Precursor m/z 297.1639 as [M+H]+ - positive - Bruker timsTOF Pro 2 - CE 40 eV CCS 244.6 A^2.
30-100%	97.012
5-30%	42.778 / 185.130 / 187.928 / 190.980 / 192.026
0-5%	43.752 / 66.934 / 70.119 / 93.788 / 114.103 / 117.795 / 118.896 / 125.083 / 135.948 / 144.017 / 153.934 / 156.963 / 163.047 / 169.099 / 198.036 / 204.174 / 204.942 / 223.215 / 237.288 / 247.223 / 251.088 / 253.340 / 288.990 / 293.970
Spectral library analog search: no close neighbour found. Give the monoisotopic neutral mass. 296.1558. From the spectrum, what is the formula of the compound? C15H24N2O2S. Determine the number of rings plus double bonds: 5. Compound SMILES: CCC(CC)C(NC(=O)CN(C)C(C)=O)c1cccs1.
